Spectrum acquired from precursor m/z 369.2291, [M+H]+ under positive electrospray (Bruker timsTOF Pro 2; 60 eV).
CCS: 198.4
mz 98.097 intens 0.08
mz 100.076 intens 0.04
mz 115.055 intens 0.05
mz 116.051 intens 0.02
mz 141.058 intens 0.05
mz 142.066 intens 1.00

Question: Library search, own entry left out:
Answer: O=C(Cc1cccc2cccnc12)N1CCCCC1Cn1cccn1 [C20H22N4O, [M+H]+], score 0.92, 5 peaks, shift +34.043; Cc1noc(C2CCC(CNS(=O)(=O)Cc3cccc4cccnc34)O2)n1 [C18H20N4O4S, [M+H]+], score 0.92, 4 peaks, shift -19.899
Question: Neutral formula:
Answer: C21H28N4O2
Question: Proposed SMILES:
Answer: O=C(NCc1cccc2cccnc12)N1CCC(CN2CCOCC2)CC1
